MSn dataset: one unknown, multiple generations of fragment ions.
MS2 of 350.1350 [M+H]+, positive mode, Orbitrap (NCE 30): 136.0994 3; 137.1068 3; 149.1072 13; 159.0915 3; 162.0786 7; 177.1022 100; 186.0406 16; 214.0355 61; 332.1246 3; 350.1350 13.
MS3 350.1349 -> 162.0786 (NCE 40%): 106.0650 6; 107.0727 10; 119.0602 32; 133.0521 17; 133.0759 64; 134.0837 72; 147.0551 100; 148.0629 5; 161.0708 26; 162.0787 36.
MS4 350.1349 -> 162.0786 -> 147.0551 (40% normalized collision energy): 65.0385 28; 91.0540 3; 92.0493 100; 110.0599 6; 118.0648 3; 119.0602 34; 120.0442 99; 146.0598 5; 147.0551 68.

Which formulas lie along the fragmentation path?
C17H24N3OS2+ -(C8H14NS2)-> C9H10N2O+ -(CH3)-> C8H7N2O+
{"formula": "C17H23N3OS2", "smiles": "CC(C)(C)c1csc(SCC(=O)Nc2ccc(N(C)C)cc2)n1"}
